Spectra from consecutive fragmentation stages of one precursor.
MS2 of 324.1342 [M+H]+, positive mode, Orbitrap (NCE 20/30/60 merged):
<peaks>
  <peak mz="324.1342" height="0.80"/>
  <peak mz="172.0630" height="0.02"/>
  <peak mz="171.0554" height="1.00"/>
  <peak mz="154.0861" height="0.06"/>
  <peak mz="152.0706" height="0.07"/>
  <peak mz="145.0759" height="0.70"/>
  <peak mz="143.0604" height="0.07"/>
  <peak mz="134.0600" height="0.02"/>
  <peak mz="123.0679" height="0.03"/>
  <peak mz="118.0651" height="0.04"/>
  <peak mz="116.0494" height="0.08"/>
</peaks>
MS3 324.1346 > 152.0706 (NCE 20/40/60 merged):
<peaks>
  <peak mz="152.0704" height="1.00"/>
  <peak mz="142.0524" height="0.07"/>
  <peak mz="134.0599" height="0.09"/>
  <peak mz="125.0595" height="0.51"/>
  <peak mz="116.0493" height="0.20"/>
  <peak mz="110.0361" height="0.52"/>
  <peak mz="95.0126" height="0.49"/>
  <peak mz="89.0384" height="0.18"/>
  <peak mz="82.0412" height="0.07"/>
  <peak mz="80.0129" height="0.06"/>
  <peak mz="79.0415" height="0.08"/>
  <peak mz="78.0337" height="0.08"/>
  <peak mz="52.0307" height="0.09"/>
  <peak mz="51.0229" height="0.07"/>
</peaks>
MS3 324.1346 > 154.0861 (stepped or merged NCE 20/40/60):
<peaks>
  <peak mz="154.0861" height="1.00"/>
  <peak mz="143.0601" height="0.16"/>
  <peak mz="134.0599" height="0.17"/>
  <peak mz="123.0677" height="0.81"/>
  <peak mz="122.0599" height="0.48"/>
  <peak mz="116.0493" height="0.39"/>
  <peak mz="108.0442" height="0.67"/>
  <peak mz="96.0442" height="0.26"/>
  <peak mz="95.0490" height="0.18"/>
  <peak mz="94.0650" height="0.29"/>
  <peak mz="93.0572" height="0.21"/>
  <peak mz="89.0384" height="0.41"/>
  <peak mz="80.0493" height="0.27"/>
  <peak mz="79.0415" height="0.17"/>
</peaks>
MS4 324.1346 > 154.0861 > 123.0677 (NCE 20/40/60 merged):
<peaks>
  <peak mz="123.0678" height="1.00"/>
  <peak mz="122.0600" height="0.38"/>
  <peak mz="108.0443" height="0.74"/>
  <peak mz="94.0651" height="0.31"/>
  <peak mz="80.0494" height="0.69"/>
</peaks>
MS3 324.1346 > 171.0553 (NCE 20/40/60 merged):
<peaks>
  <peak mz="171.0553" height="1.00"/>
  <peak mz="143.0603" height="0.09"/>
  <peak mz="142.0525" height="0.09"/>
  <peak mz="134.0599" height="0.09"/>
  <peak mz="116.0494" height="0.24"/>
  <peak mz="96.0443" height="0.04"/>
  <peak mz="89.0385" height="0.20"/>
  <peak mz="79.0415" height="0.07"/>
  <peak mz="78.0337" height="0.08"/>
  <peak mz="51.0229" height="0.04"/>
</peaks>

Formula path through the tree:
C18H18N3O3+ -(C10H8N2O)-> C8H10NO2+
C18H18N3O3+ -(C10H6N2O)-> C8H12NO2+ -(CH3O)-> C7H9NO+
C18H18N3O3+ -(C8H11NO2)-> C10H7N2O+
1. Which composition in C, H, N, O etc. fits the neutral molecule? C18H17N3O3
2. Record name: N-(3,4-DIMETHOXYPHENYL)-1-(PYRIDIN-3-YL)-1H-PYRROLE-2-CARBOXAMIDE
3. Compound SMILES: COc1ccc(NC(=O)c2cccn2-c2cccnc2)cc1OC
